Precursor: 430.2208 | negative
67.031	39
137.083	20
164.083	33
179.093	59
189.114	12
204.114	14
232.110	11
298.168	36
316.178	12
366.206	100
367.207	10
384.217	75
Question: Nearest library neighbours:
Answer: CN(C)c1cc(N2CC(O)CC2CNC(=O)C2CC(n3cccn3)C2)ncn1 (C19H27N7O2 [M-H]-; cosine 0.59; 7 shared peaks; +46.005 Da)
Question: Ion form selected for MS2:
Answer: [M+HCOO]-
Question: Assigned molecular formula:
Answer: C19H27N7O2
Question: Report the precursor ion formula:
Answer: C20H28N7O4-
Question: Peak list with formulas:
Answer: 384.217 C19H26N7O2-; 366.206 C19H24N7O-; 298.168 C16H20N5O-; 179.093 C8H11N4O-; 67.031 C3H3N2-
Question: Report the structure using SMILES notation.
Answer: C1(CNC(=O)C2CC(n3ccnc3)C2)CC(O)CN1c1cc(N(C)C)ncn1
Question: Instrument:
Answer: Bruker timsTOF Pro 2
Question: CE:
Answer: 40 eV
Question: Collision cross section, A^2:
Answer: 209.5
